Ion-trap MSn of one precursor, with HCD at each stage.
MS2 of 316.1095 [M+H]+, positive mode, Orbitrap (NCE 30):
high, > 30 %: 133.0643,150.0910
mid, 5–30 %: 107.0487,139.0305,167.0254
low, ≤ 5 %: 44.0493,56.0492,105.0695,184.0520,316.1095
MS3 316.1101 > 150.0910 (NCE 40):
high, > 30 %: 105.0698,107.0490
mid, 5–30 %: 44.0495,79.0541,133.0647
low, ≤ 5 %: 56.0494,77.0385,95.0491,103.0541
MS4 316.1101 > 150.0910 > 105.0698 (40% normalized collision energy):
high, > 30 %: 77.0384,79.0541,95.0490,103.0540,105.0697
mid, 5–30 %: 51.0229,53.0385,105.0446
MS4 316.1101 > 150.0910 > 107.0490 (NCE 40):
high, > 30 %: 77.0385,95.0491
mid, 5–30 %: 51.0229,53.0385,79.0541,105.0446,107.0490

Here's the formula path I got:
C18H19ClNO2+ -(C9H7ClO)-> C9H12NO+ -(CH3NO)-> C8H9+
C18H19ClNO2+ -(C9H7ClO)-> C9H12NO+ -(C2H5N)-> C7H7O+
Q: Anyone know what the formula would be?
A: C18H18ClNO2
Q: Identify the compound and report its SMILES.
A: O=C(CCc1cccc(Cl)c1)NCC1COc2ccccc21
